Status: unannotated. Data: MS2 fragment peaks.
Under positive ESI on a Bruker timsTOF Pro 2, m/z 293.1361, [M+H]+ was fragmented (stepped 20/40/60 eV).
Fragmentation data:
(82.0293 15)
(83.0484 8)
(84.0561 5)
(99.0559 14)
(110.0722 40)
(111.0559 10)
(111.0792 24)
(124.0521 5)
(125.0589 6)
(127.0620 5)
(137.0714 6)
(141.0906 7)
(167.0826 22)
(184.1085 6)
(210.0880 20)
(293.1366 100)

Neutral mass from [M+H]+: 293.1361 - 1.0073 = 292.1288 Da.
How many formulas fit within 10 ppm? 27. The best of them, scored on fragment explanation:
C12H16N6O3 +1.5 ppm, 100%
C10H18F2N6S +2.2 ppm, 86%
C9H17FN6O4 -2.4 ppm, 90%
C10H21N4O4P -4.2 ppm, 90%
C10H15F3N6O +9.9 ppm, 100%
Candidate C12H16N6O3 preferred (+1.5 ppm, RDBE 8); candidates such as C10H15F3N6O achieve the same coverage only with more heteroatom kinds.
Major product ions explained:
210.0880 C9H12N3O3+, loss of C3H5N3
167.0826 C8H11N2O2+, loss of C4H6N4O
110.0722 C5H8N3+, loss of C7H9N3O3
99.0559 C4H7N2O+, loss of C8H10N4O2
82.0293 C4H4NO+, loss of C8H13N5O2
Spectrum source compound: Cn1cc(OC2COCC2NC(=O)c2cnnn2C)cn1, C12H16N6O3.
